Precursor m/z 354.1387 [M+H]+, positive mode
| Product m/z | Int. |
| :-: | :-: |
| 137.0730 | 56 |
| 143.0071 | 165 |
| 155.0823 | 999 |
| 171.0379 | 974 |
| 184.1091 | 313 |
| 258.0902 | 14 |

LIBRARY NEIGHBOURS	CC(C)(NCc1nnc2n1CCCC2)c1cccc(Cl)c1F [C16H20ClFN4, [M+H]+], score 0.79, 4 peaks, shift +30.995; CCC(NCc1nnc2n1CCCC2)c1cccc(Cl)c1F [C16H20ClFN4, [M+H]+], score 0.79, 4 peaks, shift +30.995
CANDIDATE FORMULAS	C18H25ClNO2P (+0.8 ppm), C17H21ClFN3O2 (+2.2 ppm), C16H26Cl2FNO2 (-2.9 ppm), C15H15N9O2 (-9.8 ppm), C13H17ClFN9 (+9.8 ppm); 68 CHNOPSFCl formulas within 10 ppm
FORMULA	C17H21ClFN3O2
FRAGMENTS	184.1091 C8H14N3O2+, 171.0379 C9H9ClF+, 155.0823 C7H11N2O2+
RDBE	8
GROUPS	secondary amine; benzene ring; aryl fluoride; aryl chloride
SMILES	CC(C)(NCc1nnc(C2CCCOC2)o1)c1cccc(Cl)c1F
INSTRUMENT	Bruker timsTOF Pro 2
COLLISION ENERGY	40 eV
CCS	202.8
